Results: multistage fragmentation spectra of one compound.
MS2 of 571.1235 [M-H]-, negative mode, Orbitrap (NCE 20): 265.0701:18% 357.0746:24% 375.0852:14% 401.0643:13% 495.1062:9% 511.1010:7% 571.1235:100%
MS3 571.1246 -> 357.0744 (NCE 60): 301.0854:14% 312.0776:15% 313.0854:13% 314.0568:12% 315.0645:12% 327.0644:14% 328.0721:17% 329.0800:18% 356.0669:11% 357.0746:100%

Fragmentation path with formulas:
C31H23O11- -(C9H10O6)-> C22H13O5-
Question: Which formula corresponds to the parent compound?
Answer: C31H24O11
Question: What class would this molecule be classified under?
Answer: Organoheterocyclic compounds > Benzopyrans > 1-benzopyrans
Question: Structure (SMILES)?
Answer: C(=O)(OC)C12Oc3cc4c(c(O)c3C(O)=C1C(=O)CCC2O)C1C=CC2(C4)C(=O)c3cc(C)cc(O)c3C(O)=C2C1=O
Question: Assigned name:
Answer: Xanthoquinodin A1
